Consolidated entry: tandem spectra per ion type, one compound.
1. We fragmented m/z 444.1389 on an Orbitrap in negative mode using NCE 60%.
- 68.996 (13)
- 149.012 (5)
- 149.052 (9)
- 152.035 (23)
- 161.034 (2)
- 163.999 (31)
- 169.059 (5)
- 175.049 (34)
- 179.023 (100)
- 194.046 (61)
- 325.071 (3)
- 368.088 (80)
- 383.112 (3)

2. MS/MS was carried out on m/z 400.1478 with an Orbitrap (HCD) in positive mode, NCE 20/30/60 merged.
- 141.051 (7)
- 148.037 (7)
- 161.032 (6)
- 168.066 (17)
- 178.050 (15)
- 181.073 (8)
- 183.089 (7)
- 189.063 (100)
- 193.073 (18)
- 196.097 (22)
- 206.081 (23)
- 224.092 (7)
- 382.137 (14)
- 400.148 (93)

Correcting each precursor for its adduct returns 399.1407 from 444.1389 as [M+HCOO]-; 399.1405 from 400.1478 as [M+H]+.
What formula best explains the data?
C18H20F3N3O4
Fragment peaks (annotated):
from the [M+H]+ precursor, 206.081 C11H12NO3+, 196.097 C10H14NO3+, 193.073 C10H11NO3+, 189.063 C8H8F3N2+, 168.066 C8H10NO3+
Structure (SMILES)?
COc1cc(NC(=O)Cn2nc(C(F)(F)F)c3c2CCC3)cc(OC)c1OC
